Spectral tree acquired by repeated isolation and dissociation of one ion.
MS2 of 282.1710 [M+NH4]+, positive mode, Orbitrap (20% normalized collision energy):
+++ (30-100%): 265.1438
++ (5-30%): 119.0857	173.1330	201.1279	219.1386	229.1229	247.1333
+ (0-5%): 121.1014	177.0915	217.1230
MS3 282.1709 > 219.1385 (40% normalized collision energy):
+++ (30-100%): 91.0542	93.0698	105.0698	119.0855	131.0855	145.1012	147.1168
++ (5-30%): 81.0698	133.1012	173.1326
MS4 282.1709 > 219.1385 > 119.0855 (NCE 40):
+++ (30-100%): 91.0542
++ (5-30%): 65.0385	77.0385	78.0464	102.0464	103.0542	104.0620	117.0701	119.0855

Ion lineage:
C15H24NO4+ -(CH5NO2)-> C14H19O2+ -(C5H8O2)-> C9H11+
Q: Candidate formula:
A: C15H20O4
Q: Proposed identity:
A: (4R)-3-methylidene-4-[(E)-3-methyl-4-(4-methyl-5-oxooxolan-2-yl)but-2-enyl]oxolan-2-one
Q: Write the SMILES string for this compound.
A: C=C1C(=O)OCC1CC=C(C)CC1CC(C)C(=O)O1
Q: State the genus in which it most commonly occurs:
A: Anthemis
